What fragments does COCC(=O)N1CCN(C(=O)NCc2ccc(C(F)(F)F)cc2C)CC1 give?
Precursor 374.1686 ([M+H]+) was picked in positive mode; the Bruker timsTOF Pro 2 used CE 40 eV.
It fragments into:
173.058|100.0  159.113|61.9  142.086|7.5  141.103|6.4  133.045|9.7  127.087|11.1  125.072|89.2  116.071|45.5  113.072|8.2  99.092|40.0
87.093|11.0  85.077|6.5
CCS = 173.7
